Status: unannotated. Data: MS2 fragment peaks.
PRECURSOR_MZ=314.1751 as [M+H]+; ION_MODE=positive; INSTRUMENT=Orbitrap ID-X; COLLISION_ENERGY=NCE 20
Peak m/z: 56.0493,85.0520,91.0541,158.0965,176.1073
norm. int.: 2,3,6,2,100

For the [M+H]+ case the neutral comes to 314.1751 - 1.0073 = 313.1678 Da.
The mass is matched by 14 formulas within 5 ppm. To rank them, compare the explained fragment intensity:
C19H23NO3 +0.1 ppm, 100%
C12H23N7OS -2.1 ppm, 100%
C13H24N5O2P +3.4 ppm, 100%
C14H24ClN5O +2.8 ppm, 98%
Tied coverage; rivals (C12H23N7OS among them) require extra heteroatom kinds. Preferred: C19H23NO3, +0.1 ppm, RDBE 9.
The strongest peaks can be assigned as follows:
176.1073 C11H14NO+, loss of C8H10O2
91.0541 C7H7+, loss of C12H17NO3; benzyl/tropylium
85.0520 C4H7NO+, loss of C15H17O2
Bond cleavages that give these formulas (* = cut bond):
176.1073 *C(c1ccccc1)C1CNCCO1
91.0541 *C(*)c1ccccc1
85.0520 *C1CNCCO1
Our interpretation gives Reboxetine (C19H23NO3): CCOc1ccccc1OC(c1ccccc1)C1CNCCO1
